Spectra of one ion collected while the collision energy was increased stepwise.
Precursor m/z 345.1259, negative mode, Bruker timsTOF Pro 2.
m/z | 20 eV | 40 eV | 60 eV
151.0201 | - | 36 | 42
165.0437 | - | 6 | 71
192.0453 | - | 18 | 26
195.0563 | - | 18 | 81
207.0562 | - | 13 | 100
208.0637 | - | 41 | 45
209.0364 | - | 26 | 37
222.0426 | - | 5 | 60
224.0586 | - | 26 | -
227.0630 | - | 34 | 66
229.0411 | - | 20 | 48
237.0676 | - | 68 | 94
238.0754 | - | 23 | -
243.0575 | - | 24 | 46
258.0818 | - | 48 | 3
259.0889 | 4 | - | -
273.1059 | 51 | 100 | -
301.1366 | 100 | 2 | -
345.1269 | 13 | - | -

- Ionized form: [M-H]-
- Peak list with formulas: 301.1366 C17H18FN2O2-; 273.1059 C15H14FN2O2-; 258.0818 C14H11FN2O2-; 243.0575 C13H8FN2O2-; 227.0630 C13H8FN2O-
- What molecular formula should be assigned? C18H19FN2O4
- Any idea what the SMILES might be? COc1cc(F)cc(OC)c1C=Cc1ncc(C(=O)O)c(C(C)C)n1
